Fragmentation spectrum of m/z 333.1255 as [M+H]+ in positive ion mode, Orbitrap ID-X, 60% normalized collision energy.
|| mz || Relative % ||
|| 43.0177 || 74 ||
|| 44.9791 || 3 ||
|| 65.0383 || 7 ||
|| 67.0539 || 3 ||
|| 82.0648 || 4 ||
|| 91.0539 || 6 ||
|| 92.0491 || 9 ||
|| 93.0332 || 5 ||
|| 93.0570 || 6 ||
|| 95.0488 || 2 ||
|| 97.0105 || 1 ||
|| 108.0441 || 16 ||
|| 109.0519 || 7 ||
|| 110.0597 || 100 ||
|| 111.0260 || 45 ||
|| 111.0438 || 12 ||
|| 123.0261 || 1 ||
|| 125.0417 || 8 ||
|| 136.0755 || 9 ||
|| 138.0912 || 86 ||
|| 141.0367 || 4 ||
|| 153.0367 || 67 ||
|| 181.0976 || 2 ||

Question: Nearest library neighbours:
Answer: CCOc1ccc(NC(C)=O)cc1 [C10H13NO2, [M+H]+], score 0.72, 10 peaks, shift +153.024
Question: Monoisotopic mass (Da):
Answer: 332.1195
Question: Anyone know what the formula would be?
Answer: C17H20N2O3S
Question: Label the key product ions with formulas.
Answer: 138.0912 C8H12NO+; 110.0597 C6H8NO+; 43.0177 C2H3O+
Question: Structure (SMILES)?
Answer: CCOc1ccc(NC(=O)NCCc2ccc(C(C)=O)s2)cc1
